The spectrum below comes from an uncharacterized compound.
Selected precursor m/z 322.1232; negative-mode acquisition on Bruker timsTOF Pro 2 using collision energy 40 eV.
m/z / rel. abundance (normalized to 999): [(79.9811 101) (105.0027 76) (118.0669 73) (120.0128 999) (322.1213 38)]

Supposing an [M-H]- ion, M works out to 322.1232 + 1.0073 = 323.1305 Da.
10 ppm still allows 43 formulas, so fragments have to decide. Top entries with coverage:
C15H21N3O3S +0.4 ppm, 100%
C12H22FN3O4S -3.2 ppm, 100%
C9H22N7O2PS +3.5 ppm, 100%
Tied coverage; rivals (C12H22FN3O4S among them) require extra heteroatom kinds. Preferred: C15H21N3O3S, +0.4 ppm, RDBE 7.
Explaining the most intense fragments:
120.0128 C3H6NO2S-, loss of C12H14N2O
118.0669 C8H8N-, loss of C7H12N2O3S
105.0027 C3H5O2S-, loss of C12H15N3O
79.9811 H2NO2S-, loss of C15H18N2O
Bond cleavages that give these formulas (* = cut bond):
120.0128 *NS(=O)(=O)C1CC1
105.0027 *S(=O)(=O)C1CC1
79.9811 *NS(*)(=O)=O
The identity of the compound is CCN1C(=O)CC(CNS(=O)(=O)C2CC2)C1c1cccnc1, formula C15H21N3O3S.
